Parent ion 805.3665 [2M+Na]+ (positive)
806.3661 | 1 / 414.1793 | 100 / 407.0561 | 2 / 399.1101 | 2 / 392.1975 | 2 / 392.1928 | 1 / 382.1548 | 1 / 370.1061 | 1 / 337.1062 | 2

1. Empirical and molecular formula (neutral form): C23H25N3O3
2. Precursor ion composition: C46H50N6NaO6+
3. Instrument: Bruker timsTOF Pro 2
4. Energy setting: 20/40/60 eV combined
5. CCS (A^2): 268.9
